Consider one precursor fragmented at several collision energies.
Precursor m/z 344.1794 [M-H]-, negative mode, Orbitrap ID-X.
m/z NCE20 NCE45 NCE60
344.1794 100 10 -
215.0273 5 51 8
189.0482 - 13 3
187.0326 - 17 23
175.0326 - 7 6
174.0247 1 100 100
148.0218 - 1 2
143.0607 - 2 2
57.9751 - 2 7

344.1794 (C19H26N3OS-) rules the low-energy spectrum, and 174.0247 (C9H6N2S-) rules the high-energy one.
Q: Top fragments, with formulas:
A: 215.0273 C11H7N2OS-; 189.0482 C10H9N2S-; 187.0326 C10H7N2S-; 174.0247 C9H6N2S-
Q: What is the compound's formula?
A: C19H27N3OS
Q: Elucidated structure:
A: N(C(=O)CSc1ncc(-c2ccccc2)[nH]1)C(C)(C)CC(C)(C)C
